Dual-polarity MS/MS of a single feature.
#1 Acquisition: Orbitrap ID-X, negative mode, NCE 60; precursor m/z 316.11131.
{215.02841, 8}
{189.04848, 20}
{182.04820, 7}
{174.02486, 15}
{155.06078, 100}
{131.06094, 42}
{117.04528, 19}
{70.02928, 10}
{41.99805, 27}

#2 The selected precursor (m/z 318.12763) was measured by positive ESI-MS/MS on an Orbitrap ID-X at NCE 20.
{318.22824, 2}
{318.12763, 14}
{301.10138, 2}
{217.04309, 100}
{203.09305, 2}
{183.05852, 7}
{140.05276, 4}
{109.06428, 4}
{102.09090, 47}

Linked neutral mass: 317.1186 from 316.11131 as [M-H]-; 317.1204 from 318.12763 as [M+H]+
{"formula": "C16H19N3O2S", "fragments": "from the [M+H]+ precursor, 217.04309 C11H9N2OS+, 102.09090 C5H12NO+", "smiles": "n1cccc(NC(=O)N2CCCC2CO)c1-c1ccc(C)s1"}
